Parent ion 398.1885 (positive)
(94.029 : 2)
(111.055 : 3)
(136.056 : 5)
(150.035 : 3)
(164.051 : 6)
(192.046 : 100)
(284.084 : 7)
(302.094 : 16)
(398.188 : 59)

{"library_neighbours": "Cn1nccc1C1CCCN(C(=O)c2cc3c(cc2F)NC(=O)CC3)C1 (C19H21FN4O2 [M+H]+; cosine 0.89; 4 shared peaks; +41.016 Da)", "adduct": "[M+H]+", "formula": "C22H24FN3O3", "precursor_ion": "C22H25FN3O3+", "smiles": "O=C1CCc2cc(C(=O)Nc3ncccc3OCC3CCCCC3)c(F)cc2N1", "instrument": "Bruker timsTOF Pro 2", "collision_energy": "20/40/60 eV combined", "ccs": "201.2"}
